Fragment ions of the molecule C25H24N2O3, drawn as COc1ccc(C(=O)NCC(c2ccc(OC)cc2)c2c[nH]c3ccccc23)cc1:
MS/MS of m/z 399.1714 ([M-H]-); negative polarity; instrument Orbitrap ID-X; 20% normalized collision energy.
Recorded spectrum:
41.9980	3	CNO-
150.0549	40	C8H8NO2-
220.0753	23	C15H10NO-
236.1065	2	C16H14NO-
250.0853	3	C16H12NO2-
399.1691	100	C25H23N2O3-
